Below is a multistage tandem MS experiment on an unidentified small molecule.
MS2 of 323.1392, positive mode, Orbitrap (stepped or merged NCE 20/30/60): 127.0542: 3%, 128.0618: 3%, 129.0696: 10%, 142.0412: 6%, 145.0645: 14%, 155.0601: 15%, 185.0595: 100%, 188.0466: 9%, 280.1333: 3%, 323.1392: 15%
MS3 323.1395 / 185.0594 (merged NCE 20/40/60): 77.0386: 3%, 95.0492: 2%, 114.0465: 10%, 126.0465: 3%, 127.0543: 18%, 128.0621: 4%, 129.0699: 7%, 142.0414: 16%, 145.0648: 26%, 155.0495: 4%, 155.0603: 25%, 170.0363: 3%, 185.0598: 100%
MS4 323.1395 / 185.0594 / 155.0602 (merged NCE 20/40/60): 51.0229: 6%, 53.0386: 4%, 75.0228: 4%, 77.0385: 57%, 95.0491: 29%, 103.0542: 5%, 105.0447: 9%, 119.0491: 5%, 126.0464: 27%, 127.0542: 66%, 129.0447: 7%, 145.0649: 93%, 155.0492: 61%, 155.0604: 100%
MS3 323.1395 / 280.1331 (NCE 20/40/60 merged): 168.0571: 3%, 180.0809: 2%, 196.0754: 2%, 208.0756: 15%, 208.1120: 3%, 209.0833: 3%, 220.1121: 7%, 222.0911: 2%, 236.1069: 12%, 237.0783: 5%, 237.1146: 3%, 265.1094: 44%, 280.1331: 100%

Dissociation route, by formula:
C19H19N2O3+, minus C7H10N2O gives C12H9O2+
C19H19N2O3+, minus CHNO gives C18H18NO2+
{"adduct": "[M+H]+", "formula": "C19H18N2O3", "smiles": "c1ccc2cc(OC)c(C(=O)Nc3onc4c3CCCC4)cc2c1"}
